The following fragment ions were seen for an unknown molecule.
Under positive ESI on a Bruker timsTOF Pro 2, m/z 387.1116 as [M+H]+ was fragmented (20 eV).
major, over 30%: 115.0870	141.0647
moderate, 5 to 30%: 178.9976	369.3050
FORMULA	C20H19ClN2O4
SMILES	COCC(c1ccc(Cl)cc1)N(C)C(=O)c1ccc2c(c1)C(=O)N(C)C2=O
